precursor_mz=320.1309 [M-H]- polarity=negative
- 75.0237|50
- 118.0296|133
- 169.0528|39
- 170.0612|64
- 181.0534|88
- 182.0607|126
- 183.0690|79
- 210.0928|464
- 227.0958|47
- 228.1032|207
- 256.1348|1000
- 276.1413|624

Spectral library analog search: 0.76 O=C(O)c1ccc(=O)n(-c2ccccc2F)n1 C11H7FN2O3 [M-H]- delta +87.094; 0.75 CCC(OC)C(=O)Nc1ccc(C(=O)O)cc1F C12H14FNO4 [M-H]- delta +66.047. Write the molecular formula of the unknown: C17H20FNO4. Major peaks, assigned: 276.1413 C16H19FNO2-; 256.1348 C16H18NO2-; 228.1032 C14H14NO2-; 210.0928 C14H12NO-; 118.0296 C7H4NO-. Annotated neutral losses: CO2 (carbon dioxide) to 276.1413. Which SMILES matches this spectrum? CCOC1CC2CCC(C1)N2C(=O)c1ccc(C(=O)O)cc1F. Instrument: Bruker timsTOF Pro 2. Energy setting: 40 eV. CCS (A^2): 186.7.
